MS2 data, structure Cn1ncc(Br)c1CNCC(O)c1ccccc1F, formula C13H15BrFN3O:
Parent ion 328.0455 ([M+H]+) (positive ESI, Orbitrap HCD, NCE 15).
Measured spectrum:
- big peaks [> 30 %]: 172.9711 [C5H6BrN2+]
- mid-size peaks [5–30 %]: 138.0715 [C8H9FN+], 230.1091 [C13H13FN3+], 310.0353 [C13H14BrFN3+], 328.0457 [C13H16BrFN3O+]
- small peaks [≤ 5 %]: 122.0601, 203.0981, 281.0088 [C12H11BrFN2+]
